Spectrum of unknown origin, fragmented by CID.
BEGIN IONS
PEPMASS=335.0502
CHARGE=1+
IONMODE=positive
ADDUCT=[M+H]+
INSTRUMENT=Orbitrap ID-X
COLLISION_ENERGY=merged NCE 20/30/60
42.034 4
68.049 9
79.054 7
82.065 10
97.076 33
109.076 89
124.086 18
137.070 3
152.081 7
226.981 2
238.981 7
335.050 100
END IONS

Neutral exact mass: 334.0429. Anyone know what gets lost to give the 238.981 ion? C5H8N2. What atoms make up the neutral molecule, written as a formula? C14H15BrN4O. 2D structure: Cc1cc(C)n(CC(=O)NN=Cc2cccc(Br)c2)n1.
